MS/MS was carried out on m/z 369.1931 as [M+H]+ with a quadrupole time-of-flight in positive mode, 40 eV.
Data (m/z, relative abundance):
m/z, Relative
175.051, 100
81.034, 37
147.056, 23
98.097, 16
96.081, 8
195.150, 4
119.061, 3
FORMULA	C20H24N4O3
SMILES	c1cc2[nH]c(=O)n(C)c2cc1C(=O)N(Cc1ccco1)C1CCN(C)CC1
NAME	N-[(furan-2-yl)methyl]-3-methyl-N-(1-methylpiperidin-4-yl)-2-oxo-2,3-dihydro-1H-1,3-benzodiazole-5-carboxamide
